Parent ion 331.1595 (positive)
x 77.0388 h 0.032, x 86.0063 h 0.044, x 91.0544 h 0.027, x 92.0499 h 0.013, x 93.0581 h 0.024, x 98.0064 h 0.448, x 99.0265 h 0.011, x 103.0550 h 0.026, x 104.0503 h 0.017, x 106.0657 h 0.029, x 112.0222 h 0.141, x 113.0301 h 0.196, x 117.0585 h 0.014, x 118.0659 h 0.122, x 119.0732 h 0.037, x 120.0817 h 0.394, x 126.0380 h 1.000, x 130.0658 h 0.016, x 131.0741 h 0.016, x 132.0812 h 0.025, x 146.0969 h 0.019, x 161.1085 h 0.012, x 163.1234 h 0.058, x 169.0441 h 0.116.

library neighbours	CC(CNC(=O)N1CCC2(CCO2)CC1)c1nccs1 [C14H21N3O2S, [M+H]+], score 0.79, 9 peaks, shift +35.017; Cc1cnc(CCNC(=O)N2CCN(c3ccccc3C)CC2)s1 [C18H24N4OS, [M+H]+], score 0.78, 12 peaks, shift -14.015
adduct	[M+H]+
candidate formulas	C12H26O10 (-1.1 ppm), C17H22N4OS (+2.4 ppm), C13H22N4O6 (-5.2 ppm), C19H20F2N2O (-6.5 ppm); 46 CHNOPSFCl formulas within 10 ppm
formula	C17H22N4OS
fragments	169.0441 C7H9N2OS+, 163.1234 C10H15N2+, 126.0380 C6H8NS+, 120.0817 C8H10N+, 118.0659 C8H8N+, 113.0301 C5H7NS+, 112.0222 C5H6NS+, 98.0064 C4H4NS+
smiles	CC(CNC(=O)N1CCN(c2ccccc2)CC1)c1nccs1
instrument	Bruker timsTOF Pro 2
collision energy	60 eV
ccs	184.0
